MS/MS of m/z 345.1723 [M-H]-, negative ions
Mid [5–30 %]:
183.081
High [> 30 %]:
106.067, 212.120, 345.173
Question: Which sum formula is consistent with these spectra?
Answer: C21H22N4O
Question: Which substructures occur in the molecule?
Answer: amide; benzene ring; imidazole
Question: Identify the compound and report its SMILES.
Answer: O=C(Nc1cccc(-c2cn3c(n2)CCCC3)c1)c1cc[nH]c1C1CC1
Question: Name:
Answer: 2-cyclopropyl-N-(3-{5H,6H,7H,8H-imidazo[1,2-a]pyridin-2-yl}phenyl)-1H-pyrrole-3-carboxamide
Question: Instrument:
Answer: Bruker timsTOF Pro 2
Question: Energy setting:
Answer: stepped 20/40/60 eV
Question: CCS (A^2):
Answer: 202.7
